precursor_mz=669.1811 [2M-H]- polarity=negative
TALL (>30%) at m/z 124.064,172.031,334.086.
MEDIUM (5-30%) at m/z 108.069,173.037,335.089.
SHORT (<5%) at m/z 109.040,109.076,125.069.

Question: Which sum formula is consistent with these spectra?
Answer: C15H17N3O4S
Question: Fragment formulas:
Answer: 108.069 C6H8N2-
Question: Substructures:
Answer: carboxylic acid, aniline nitrogen, sulfonamide, benzene ring, imidazole
Question: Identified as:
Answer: 1-{[2-(propan-2-yl)-1H-imidazol-4-yl]sulfonyl}-2,3-dihydro-1H-indole-5-carboxylic acid
Question: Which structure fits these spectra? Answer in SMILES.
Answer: CC(C)c1nc(S(=O)(=O)N2CCc3cc(C(=O)O)ccc32)c[nH]1
Question: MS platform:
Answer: Bruker timsTOF Pro 2
Question: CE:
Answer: 60 eV
Question: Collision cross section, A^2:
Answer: 238.9
